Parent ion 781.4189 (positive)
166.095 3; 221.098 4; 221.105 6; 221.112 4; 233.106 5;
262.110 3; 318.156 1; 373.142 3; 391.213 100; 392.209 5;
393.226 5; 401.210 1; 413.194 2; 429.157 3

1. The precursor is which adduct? [2M+H]+
2. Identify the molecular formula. C23H26N4O2
3. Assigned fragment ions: 391.213 C23H27N4O2+, 233.106 C16H13N2+, 221.105 C15H13N2+
4. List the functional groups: alcohol, urea, benzene ring, pyrazole
5. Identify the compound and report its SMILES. O=C(NCc1cn(-c2ccccc2)nc1-c1ccccc1)NC1CCC(O)CC1
6. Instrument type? Bruker timsTOF Pro 2
7. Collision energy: 40 eV
8. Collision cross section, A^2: 273.5
